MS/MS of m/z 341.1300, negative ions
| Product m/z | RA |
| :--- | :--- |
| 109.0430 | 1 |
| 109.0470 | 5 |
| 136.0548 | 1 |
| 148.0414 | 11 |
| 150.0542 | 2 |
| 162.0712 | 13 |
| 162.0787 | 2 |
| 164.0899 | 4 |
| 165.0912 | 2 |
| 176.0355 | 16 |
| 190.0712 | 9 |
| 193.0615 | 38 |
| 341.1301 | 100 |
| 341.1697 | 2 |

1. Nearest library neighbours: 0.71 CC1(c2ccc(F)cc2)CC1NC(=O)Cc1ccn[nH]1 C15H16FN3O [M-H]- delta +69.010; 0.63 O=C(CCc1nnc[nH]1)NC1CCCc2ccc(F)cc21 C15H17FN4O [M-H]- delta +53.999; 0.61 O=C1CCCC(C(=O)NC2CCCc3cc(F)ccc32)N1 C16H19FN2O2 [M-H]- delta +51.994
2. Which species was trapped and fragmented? [M-H]-
3. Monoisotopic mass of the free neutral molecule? 342.1380
4. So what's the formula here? C19H19FN2O3
5. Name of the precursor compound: 3-[(1,3-dioxaindan-5-yl)methyl]-1-(6-fluoro-1,2,3,4-tetrahydronaphthalen-1-yl)urea
6. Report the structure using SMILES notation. O=C(NCc1ccc2c(c1)OCO2)NC1CCCc2cc(F)ccc21
7. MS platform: Bruker timsTOF Pro 2
8. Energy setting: 20 eV
9. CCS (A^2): 185.1
